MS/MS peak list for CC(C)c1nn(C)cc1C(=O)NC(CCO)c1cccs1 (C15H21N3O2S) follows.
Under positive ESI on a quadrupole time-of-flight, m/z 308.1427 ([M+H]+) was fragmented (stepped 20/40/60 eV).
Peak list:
strong (>30%): 109.040 168.114 308.144
medium (5-30%): 82.029 83.061 97.011 111.027 125.108 126.067 141.037 151.087
weak (<5%): 77.038
CCS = 178.9
